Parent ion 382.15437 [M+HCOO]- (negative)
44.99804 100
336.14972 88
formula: C17H24ClN3O2
fragments: 336.14972 C17H23ClN3O2-
smiles: COc1ccc(Cl)cc1NC(=O)NC1CC2CCCC(C1)N2C
instrument: Orbitrap ID-X
collision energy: 15% (normalized)
